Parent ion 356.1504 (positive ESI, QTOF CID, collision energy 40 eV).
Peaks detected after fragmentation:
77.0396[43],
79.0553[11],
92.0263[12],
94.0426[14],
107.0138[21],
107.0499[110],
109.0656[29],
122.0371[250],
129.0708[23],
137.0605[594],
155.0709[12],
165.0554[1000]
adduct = [M+H]+
neutral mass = 355.1420
diagnostic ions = 77.0396 = phenyl
formula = C20H21NO5
smiles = COc1cc(OC)cc(C(=O)N2CC(C(=O)O)C(c3ccccc3)C2)c1
